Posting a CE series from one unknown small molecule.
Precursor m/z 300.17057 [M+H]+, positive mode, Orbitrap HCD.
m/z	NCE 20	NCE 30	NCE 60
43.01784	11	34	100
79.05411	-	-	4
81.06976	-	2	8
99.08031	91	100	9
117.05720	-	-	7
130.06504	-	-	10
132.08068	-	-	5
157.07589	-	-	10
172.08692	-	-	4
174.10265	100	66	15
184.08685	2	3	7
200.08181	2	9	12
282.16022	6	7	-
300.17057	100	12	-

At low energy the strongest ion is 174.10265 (C10H12N3+), but at high energy 43.01784 (C2H3O+) outgrows it.
1. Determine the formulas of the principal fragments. 200.08181 C11H10N3O+; 174.10265 C10H12N3+; 157.07589 C10H9N2+; 99.08031 C6H11O+; 43.01784 C2H3O+
2. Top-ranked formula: C17H21N3O2
3. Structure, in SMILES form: Cc1cn(-c2ccccc2)nc1NC(=O)C1OC(C)CC1C
